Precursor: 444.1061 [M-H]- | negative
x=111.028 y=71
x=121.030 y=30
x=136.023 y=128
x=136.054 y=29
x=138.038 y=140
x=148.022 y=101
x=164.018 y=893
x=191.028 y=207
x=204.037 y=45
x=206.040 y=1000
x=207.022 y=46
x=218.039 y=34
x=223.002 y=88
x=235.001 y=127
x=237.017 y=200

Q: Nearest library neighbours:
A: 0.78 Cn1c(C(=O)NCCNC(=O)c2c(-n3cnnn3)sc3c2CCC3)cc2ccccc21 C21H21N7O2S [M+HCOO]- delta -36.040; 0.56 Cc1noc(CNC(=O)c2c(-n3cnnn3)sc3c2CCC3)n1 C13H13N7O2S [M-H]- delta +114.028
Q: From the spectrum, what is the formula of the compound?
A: C21H23N3O4S2
Q: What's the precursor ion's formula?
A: C21H22N3O4S2-
Q: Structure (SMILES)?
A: COc1ccc(CCNC(=O)CSc2nc3sc4c(c3c(=O)[nH]2)CCC4)cc1OC
Q: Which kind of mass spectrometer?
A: Bruker timsTOF Pro 2
Q: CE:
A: 60 eV
Q: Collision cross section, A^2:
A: 197.4
